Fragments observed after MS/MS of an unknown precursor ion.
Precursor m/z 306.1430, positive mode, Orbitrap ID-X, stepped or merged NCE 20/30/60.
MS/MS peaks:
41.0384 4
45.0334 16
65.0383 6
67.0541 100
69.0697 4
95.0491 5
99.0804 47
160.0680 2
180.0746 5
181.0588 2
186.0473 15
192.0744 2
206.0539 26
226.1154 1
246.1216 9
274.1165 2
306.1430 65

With [M+H]+ as the ion type, we get M = 306.1430 - 1.0073 = 305.1357.
formula_candidates=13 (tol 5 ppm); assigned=C13H18F3N3O2; error=+2.0 ppm; rdbe=5
Product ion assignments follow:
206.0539 C7H7F3N3O+, loss of C6H12O
186.0473 C7H6F2N3O+, loss of C6H13FO
99.0804 C6H11O+, loss of C7H8F3N3O
67.0541 C5H7+, loss of C8H12F3N3O2
45.0334 C2H5O+, loss of C11H14F3N3O
Fragmentation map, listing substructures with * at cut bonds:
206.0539 *C(=O)Nc1c(C)c(C(F)(F)F)nn1C
99.0804 *C1(COC)CCC1
67.0541 *CC1(*)CCC1
Output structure COCC1(C(=O)Nc2c(C)c(C(F)(F)F)nn2C)CCC1, formula C13H18F3N3O2.
